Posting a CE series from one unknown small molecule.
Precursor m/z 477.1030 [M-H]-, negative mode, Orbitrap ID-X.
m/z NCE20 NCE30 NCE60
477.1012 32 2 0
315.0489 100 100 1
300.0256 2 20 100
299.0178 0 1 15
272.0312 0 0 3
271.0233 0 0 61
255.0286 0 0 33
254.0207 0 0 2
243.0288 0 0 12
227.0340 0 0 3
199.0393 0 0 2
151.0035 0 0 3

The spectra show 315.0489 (C16H11O7-) as the strongest signal at low energy, with 300.0256 (C15H8O7-) taking its place at high energy.
Predicted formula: C22H22O12. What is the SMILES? COc1c(-c2ccc(O)c(OC3OC(CO)C(O)C(O)C3O)c2)oc2cc(O)cc(O)c2c1=O.
